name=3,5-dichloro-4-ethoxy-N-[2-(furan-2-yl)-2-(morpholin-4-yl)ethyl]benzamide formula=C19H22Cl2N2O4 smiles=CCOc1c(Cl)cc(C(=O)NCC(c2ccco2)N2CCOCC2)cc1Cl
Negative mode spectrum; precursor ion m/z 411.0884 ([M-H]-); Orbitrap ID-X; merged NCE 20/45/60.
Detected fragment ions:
411.0907	100.0
160.9558	86.8
215.9614	86.8
206.9735	19.0
41.9981	18.1
146.9384	14.9
